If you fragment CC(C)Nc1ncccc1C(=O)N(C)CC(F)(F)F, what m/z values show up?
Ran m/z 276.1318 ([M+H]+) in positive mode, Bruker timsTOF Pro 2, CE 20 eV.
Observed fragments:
strong (>30%): 121.040 163.087 276.133
medium (5-30%): 145.077 234.086
Ion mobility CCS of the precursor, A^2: 156.9
